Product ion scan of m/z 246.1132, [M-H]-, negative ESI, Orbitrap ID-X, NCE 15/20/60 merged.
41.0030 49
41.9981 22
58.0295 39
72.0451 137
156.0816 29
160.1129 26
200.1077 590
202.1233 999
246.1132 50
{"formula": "C14H17NO3", "precursor_ion": "C14H16NO3-", "fragments": "202.1233 C13H16NO-; 200.1077 C13H14NO-; 72.0451 C3H6NO-; 58.0295 C2H4NO-; 41.0030 C2HO-", "neutral_losses": "CO2 (carbon dioxide) to 202.1233, CH2O2 (formic acid (or H2O + CO)) to 200.1077", "diagnostic_ions": "41.9981 = cyanate", "smiles": "CC(=O)N1CCC(C(=O)O)(c2ccccc2)CC1"}
